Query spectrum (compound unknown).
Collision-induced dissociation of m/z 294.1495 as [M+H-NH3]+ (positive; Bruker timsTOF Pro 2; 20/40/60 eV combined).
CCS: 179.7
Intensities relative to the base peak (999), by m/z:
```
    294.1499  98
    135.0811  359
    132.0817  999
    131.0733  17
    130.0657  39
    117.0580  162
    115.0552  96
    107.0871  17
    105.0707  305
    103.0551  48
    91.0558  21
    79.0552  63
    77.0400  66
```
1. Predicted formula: C19H22N2O2
2. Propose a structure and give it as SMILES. COc1ccc(C)cc1CC(=O)NC1Cc2ccccc2C1N
